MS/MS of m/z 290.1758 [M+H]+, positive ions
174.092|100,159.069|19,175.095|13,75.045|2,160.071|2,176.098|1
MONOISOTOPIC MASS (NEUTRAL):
289.1678
Candidate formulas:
C17H23NO3 (+2.5 ppm), C15H20FN5 (-6.1 ppm), C11H24N5O2P (+6.1 ppm); 11 CHNOPSFCl formulas within 10 ppm
Formula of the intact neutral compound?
C17H23NO3
Top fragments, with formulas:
174.092 C11H12NO+, 159.069 C10H9NO+
Which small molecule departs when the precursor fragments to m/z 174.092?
C6H12O2
Assigned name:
1-[(2-ethylquinolin-4-yl)oxy]-3-(propan-2-yloxy)propan-2-ol
Elucidated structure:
CCc1cc(OCC(O)COC(C)C)c2ccccc2n1
Instrument:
Bruker timsTOF Pro 2
Energy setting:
40 eV
Collision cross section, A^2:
173.4
